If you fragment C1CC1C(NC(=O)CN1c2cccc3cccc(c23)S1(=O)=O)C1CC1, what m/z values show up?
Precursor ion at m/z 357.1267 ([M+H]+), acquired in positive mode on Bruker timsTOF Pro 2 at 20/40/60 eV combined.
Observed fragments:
67.055 12 C5H7+
77.039 3 C6H5+
93.071 6 C7H9+
95.086 49 C7H11+
112.113 3 C7H14N+
127.055 62 C10H7+
154.066 32 C11H8N+
170.061 2
172.022 5 C10H6NS+
173.030 14 C10H7NS+
218.028 100 C11H8NO2S+
220.026 6
263.049 7 C12H11N2O3S+
357.128 45 C19H21N2O3S+
Collision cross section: 180.7
